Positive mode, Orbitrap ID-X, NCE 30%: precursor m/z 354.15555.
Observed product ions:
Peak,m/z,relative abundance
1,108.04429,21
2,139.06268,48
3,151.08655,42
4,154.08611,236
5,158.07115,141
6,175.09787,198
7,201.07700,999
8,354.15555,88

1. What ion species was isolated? [M+H]+
2. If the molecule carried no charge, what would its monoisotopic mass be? 353.1488
3. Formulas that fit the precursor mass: C10H23N7O5S (+0.4 ppm), C14H23F3N3O2P (+0.8 ppm), C18H19N5O3 (-1.5 ppm), C15H25F2NO4S (+2.9 ppm); 27 CHNOPSFCl formulas within 5 ppm
4. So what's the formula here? C18H19N5O3
5. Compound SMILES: COc1ccc(OC)c(NC(=O)NCc2cccnc2-n2ccnc2)c1
